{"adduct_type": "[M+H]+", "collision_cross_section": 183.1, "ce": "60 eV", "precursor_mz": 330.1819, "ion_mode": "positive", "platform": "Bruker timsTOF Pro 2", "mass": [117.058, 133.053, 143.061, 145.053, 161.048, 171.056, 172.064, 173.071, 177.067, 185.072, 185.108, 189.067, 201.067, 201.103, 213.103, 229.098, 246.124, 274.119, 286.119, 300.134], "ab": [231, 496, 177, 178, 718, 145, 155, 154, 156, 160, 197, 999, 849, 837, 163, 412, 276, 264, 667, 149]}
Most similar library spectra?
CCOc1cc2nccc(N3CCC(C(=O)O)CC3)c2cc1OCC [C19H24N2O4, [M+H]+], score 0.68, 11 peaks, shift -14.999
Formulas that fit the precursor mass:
C18H23N3O3 (+2.1 ppm), C16H25F2N3S (+2.7 ppm), C18H23F4N (-6.2 ppm), C13H29FNO5P (-6.4 ppm); 35 CHNOPSFCl formulas within 10 ppm
Predicted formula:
C18H23N3O3
Fragment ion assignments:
286.119 C15H16N3O3+, 201.103 C12H13N2O+, 201.067 C11H9N2O2+
Resolved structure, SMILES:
CCOc1cc2nccc(N3CCC(C(N)=O)C3)c2cc1OCC
